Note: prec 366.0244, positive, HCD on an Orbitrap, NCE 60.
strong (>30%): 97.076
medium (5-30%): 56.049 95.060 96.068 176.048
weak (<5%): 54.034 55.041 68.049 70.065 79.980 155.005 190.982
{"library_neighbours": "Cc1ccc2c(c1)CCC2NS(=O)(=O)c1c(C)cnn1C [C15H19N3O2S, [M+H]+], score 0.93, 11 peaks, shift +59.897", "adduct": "[M+H]+", "formula": "C13H14Cl2FN3O2S", "fragments": "176.048 C5H10N3O2S+, 155.005 C8H5ClF+, 97.076 C5H9N2+, 96.068 C5H8N2+, 95.060 C5H7N2+", "smiles": "Cc1cnn(C)c1S(=O)(=O)NC(C)c1cc(F)c(Cl)cc1Cl", "name": "N-[1-(2,4-dichloro-5-fluorophenyl)ethyl]-1,4-dimethyl-1H-pyrazole-5-sulfonamide"}
